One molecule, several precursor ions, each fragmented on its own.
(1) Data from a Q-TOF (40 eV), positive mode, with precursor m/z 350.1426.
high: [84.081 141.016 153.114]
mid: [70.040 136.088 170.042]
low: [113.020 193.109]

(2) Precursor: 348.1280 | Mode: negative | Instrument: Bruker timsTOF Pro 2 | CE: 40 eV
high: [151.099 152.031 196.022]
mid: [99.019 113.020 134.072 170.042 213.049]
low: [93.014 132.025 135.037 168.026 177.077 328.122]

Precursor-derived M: 349.1353 from 350.1426 as [M+H]+; 349.1353 from 348.1280 as [M-H]-.
{"formula": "C16H17F2N5O2", "fragments": "from the [M+H]+ precursor, 170.042 C8H6F2NO+, 141.016 C7H3F2O+, 113.020 C6H3F2+, 84.081 C5H10N+, 70.040 C2H4N3+", "smiles": "O=C(NCC(=O)N1CCCCC1c1nc[nH]n1)c1cc(F)cc(F)c1"}
